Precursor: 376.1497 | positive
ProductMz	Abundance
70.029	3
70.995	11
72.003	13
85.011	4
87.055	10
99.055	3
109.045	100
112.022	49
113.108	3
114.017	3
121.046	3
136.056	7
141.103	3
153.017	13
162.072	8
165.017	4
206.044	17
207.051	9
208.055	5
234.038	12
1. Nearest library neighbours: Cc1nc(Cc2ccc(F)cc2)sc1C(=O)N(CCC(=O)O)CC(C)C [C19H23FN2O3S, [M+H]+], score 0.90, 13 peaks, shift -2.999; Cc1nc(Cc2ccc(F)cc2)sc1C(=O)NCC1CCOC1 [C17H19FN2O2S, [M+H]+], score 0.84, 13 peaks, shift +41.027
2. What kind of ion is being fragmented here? [M+H]+
3. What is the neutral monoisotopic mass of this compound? 375.1417
4. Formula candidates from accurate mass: C19H22FN3O2S (+2.0 ppm), C14H25N5O3S2 (+6.8 ppm), C11H21ClF3N7O2 (+7.2 ppm); 96 CHNOPSFCl formulas within 10 ppm
5. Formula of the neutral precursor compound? C19H22FN3O2S
6. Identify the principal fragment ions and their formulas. 206.044 C11H9FNS+; 112.022 C5H6NS+; 109.045 C7H6F+
7. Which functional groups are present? amide; lactam; benzene ring; piperazine; thiazole; aryl fluoride
8. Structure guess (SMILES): c1(F)ccc(Cc2nc(C)c(C(=O)N3CCNC(=O)C3CCC)s2)cc1
9. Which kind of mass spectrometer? Bruker timsTOF Pro 2
10. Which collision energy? 60 eV
11. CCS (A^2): 191.0
